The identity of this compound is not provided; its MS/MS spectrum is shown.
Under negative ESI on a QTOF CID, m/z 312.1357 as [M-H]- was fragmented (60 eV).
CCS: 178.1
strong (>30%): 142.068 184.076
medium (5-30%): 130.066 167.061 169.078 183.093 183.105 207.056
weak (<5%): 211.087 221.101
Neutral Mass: 313.1426
Precursor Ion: C17H18N3O3-
Fragments: 183.093 C12H11N2-; 142.068 C10H8N-; 130.066 C9H8N-
Formula: C17H19N3O3
Rdbe: 10
Groups: amide; benzene ring; pyridine
Smiles: Cc1ccnc2ccc(C(=O)NC3(C(N)=O)CCOCC3)cc12
